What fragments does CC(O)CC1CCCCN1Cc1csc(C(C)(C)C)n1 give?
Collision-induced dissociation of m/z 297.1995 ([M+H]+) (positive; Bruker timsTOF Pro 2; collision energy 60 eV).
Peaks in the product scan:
70.0651 2
70.9950 59
84.0812 3
98.0060 100
98.0966 17
112.0213 9
154.0693 9
